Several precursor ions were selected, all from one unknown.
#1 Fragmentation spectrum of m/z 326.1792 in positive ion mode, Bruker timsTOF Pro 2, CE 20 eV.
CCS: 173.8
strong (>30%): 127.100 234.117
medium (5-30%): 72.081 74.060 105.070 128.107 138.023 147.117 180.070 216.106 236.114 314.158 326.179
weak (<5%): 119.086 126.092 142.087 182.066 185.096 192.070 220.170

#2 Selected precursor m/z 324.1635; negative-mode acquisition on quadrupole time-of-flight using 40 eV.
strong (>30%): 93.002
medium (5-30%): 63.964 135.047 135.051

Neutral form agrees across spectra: 325.1719 from 326.1792 as [M+H]+; 325.1708 from 324.1635 as [M-H]-.
Write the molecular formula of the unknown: C17H27NO3S
Main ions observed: from the [M-H]- precursor, 93.002 C2H5O2S-, 63.964 O2S-
Top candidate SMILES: C(C)(C)(CNC(=O)C(C)S(=O)(=O)C(C)C)c1ccccc1C
